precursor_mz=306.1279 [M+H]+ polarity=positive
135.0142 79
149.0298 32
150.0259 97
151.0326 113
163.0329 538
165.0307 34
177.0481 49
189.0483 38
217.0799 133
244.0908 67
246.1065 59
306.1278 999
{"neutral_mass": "305.1198", "candidate_formulas": "C15H19N3O2S (+2.7 ppm), C10H20ClN7S (+5.5 ppm), C7H15F4N7O2 (-5.6 ppm); 40 CHNOPSFCl formulas within 10 ppm", "formula": "C15H19N3O2S", "fragments": "246.1065 C13H16N3S+, 244.0908 C13H14N3S+, 217.0799 C12H13N2S+, 177.0481 C9H9N2S+, 163.0329 C8H7N2S+, 151.0326 C7H7N2S+, 150.0259 C7H6N2S+, 135.0142 C7H5NS+", "groups": "amide; methoxy; pyridine; piperidine; thiophene", "smiles": "c1(NC2CCN(C(=O)COC)CC2)ccnc2ccsc12", "instrument": "Bruker timsTOF Pro 2", "collision_energy": "20/40/60 eV combined", "ccs": "173.0"}
